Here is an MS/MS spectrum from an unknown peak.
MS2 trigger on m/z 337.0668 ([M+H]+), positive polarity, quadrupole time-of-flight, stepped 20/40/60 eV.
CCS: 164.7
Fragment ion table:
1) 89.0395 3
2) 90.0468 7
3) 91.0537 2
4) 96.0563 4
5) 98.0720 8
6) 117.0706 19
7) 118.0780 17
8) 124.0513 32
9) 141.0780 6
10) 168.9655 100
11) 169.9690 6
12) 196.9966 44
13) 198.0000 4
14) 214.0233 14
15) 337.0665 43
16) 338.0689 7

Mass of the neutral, [M+H]+ basis: 337.0668 - 1.0073 = 336.0595 Da
Elemental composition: C14H17BrN4O, +2.8 ppm, RDBE 8.
Major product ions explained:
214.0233 C9H13BrN+, loss of C5H5N3O
196.9966 C9H10Br+, loss of C5H8N4O
168.9655 C7H6Br+, loss of C7H12N4O
124.0513 C5H6N3O+, loss of C9H12BrN
118.0780 C9H10+, loss of C5H8BrN4O
117.0706 C9H9+, loss of C5H9BrN4O
98.0720 C4H8N3+, loss of C10H10BrNO
The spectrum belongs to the C14H17BrN4O compound C(C)(CNC(=O)Nc1ccn(C)n1)c1ccc(Br)cc1.
